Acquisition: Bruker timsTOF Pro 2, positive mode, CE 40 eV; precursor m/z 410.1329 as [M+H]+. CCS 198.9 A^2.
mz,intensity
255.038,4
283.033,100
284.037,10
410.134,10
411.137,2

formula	C19H18F3N3O4
fragments	283.033 C12H6F3N2O3+, 255.038 C11H6F3N2O2+
rdbe	11
smiles	O=C(O)c1cnn(-c2ccc(C(=O)N3CCC4(CCOC4)C3)cc2)c1C(F)(F)F
